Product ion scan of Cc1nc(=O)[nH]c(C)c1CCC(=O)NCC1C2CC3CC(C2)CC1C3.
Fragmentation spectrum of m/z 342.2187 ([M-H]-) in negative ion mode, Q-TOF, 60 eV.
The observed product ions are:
81.0464:11[C4H5N2-] 123.0557:24[C6H7N2O-] 135.0574:50[C7H7N2O-] 160.1149:25 177.0650:18[C9H9N2O2-] 206.1545:100[C13H20NO-]
Collision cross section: 185.0
